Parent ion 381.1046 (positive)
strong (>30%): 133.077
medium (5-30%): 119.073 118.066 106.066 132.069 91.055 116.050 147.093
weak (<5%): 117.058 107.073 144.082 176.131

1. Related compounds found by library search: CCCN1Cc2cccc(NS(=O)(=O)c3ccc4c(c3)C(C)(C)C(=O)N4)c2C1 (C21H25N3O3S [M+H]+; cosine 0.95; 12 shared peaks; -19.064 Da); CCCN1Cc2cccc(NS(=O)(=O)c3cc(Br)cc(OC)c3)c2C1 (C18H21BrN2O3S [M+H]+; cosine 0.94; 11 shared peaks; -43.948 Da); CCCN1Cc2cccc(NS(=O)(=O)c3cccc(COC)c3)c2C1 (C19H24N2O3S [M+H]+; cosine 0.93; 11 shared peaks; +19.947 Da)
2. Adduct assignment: [M+H]+
3. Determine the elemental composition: C18H21ClN2O3S
4. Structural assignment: c1(Cl)ccc(OC)cc1S(=O)(=O)Nc1cccc2c1CN(CCC)C2
5. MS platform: Bruker timsTOF Pro 2
6. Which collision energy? 60 eV
7. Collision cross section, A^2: 187.8
